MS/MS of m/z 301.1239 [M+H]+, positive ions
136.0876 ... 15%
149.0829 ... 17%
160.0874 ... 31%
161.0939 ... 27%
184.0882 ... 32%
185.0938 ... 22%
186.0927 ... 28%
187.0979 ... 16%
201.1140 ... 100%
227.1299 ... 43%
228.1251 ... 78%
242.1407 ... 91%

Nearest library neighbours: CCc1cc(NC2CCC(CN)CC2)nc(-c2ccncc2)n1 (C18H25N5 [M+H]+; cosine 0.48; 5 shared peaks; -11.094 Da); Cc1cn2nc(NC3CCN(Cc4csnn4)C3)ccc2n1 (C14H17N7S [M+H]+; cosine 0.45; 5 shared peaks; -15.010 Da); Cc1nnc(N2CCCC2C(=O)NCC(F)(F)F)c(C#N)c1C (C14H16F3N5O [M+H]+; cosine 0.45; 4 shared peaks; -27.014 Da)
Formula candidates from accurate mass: C14H16N6S (+3.0 ppm), C11H20N6S2 (-8.2 ppm), C11H12N10O (-9.8 ppm); 42 CHNOPSFCl formulas within 10 ppm
Which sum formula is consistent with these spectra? C14H16N6S
Functional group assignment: pyrimidine
Structure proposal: Cc1cc(C)n2nc(Sc3nc(C)nc(C)c3C)nc2n1
MS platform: Bruker timsTOF Pro 2
CE: 40 eV
Collision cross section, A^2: 174.6
